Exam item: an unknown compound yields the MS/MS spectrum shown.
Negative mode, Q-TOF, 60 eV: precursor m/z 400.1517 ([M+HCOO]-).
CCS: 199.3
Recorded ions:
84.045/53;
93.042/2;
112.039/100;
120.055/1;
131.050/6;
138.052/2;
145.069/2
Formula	C19H21N3O4
Smiles	CNC(=O)C1CC(=O)N(C2CN(C(=O)c3cc4cccc(C)c4o3)C2)C1
Name	N-methyl-1-[1-(7-methyl-1-benzofuran-2-carbonyl)azetidin-3-yl]-5-oxopyrrolidine-3-carboxamide
